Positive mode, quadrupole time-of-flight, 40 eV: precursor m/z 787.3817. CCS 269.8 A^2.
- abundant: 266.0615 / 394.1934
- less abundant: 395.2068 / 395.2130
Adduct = [2M+H]+
Neutral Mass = 393.1853
Formula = C23H24FN3O2
Fragments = 266.0615 C16H9FNO2+
Groups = amide, primary amine, benzene ring, piperidine, aryl fluoride
Smiles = CC(N)C1CCCN(C(=O)c2ccccc2-c2ncc(-c3ccccc3F)o2)C1
